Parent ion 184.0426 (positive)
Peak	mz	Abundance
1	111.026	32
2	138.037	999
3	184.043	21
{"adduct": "[M+H]+", "formula": "C8H9NO2S", "fragments": "138.037 C7H8NS+, 111.026 C6H7S+", "smiles": "O=C(O)C1CCCc2scnc21", "instrument": "Orbitrap ID-X", "collision_energy": "NCE 30%"}
